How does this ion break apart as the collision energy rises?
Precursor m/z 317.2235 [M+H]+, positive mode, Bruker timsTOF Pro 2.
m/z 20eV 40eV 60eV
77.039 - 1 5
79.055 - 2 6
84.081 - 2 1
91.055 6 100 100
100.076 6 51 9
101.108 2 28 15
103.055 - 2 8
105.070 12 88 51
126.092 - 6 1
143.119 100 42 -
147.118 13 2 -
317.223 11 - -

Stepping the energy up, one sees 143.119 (C7H15N2O+) lose its lead to 91.055 (C7H7+).
FRAGMENTS: 147.118 C11H15+; 143.119 C7H15N2O+; 101.108 C5H13N2+; 100.076 C5H10NO+; 91.055 C7H7+
FORMULA: C19H28N2O2
SMILES: CCC(C)C(C(=O)N1CCCN(C(C)=O)CC1)c1ccccc1
